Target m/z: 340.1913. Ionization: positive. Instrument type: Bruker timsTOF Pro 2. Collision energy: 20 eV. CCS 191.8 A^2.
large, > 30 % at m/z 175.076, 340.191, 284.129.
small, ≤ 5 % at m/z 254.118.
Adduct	[M+H]+
Formula	C21H25NO3
Fragments	284.129 C17H18NO3+, 175.076 C11H11O2+
Smiles	CC(C)(C)c1ccc(O)c(NC(=O)c2cccc(C3CCOC3)c2)c1
